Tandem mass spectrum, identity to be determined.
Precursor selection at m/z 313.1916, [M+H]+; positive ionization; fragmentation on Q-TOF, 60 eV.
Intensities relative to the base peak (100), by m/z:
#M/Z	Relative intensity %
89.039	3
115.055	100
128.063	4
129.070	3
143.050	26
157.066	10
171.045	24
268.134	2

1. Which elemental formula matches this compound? C19H24N2O2
2. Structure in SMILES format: C1CCCN(C(=O)c2cccc(-c3ccoc3)c2)C1CN(C)C
